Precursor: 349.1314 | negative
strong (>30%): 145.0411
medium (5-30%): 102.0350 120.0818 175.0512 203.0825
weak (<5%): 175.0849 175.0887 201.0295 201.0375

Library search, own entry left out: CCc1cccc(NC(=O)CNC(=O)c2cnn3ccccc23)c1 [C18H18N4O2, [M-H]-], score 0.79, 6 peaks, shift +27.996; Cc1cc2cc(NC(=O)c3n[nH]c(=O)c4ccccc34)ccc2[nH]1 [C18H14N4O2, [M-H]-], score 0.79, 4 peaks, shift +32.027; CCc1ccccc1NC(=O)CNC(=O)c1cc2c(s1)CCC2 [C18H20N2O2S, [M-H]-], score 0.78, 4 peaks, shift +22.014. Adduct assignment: [M-H]-. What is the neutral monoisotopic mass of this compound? 350.1379. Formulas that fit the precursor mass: C19H18N4O3 (+2.2 ppm), C14H24F2N4S2 (-6.8 ppm), C14H26F4OS2 (+7.3 ppm), C16H22N4O3S (-7.4 ppm), C11H25F2N2O6P (-9.0 ppm); 74 CHNOPSFCl formulas within 10 ppm. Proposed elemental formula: C19H18N4O3. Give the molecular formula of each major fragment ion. 203.0825 C11H11N2O2-; 175.0887 C10H11N2O-; 175.0512 C9H7N2O2-; 145.0411 C8H5N2O-; 120.0818 C8H10N-; 102.0350 C7H4N-. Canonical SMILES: CCc1ccccc1NC(=O)CNC(=O)c1n[nH]c(=O)c2ccccc12. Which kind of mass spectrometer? Bruker timsTOF Pro 2. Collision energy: 40 eV. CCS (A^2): 184.2.
